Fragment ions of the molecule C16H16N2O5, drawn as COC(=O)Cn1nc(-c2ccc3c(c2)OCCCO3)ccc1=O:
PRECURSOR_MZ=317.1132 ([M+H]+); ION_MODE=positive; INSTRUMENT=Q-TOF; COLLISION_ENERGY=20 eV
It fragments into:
(229.087, 6) (257.092, 100) (285.087, 43) (317.114, 25)
CCS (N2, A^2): 172.2
